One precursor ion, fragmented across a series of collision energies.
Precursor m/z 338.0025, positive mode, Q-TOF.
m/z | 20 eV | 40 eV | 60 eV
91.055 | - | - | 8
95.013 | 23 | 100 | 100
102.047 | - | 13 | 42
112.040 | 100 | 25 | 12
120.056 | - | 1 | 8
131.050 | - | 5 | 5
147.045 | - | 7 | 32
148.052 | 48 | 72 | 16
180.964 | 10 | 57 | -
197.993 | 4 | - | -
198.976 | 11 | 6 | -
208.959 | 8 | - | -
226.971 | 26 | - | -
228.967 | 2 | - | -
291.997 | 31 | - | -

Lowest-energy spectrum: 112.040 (C5H6NO2+) on top. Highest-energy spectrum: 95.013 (C5H3O2+) on top.
1. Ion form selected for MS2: [M+H]+
2. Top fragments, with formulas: 291.997 C13H11BrNO2+; 226.971 C9H8BrO2+; 198.976 C8H8BrO+; 180.964 C8H6Br+; 148.052 C9H8O2+; 147.045 C9H7O2+; 112.040 C5H6NO2+; 102.047 C8H6+
3. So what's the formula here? C14H12BrNO4
4. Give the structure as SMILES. CC(NC(=O)c1ccco1)(C(=O)O)c1cccc(Br)c1
